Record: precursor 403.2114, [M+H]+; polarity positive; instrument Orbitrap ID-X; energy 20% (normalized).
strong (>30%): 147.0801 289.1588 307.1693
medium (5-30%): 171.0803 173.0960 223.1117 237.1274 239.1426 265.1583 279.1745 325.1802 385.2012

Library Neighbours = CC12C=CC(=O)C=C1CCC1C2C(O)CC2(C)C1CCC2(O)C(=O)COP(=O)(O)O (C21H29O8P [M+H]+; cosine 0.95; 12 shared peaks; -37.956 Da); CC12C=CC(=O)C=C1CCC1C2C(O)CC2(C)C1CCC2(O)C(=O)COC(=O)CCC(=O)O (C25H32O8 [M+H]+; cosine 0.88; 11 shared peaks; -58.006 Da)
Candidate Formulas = C23H30O6 (-0.3 ppm), C16H27FN6O5 (+3.5 ppm), C16H28ClFN8O (-4.3 ppm), C12H32ClN8O3P (+4.4 ppm); 45 CHNOPSFCl formulas within 5 ppm
Formula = C23H30O6
Precursor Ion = C23H31O6+
Class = Pregnane steroids
Np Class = Terpenoids / Steroids / Pregnane steroids
Smiles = CC(=O)OCC(=O)C1(O)CCC2C3CCC4=CC(=O)C=CC4(C)C3C(O)CC21C
Name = prednisolone acetate
